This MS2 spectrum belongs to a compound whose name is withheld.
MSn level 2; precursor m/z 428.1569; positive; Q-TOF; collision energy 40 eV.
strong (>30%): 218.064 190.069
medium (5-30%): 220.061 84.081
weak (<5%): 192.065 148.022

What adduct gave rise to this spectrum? [M+H]+
So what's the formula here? C23H26ClN3OS
What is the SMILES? O=C(CCCCc1nc2ccccc2s1)N1CCC(Nc2ccccc2Cl)CC1
